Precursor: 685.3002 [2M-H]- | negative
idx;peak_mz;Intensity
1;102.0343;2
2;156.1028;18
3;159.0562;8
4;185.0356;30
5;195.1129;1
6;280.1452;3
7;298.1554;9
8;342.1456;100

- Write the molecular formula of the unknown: C18H21N3O4
- Annotated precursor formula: C36H41N6O8-
- Predicted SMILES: O=C(O)CCC1CCCCN1C(=O)Cn1ncc2ccccc2c1=O
- MS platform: Bruker timsTOF Pro 2
- Which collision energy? 40 eV
- Collision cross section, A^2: 248.5
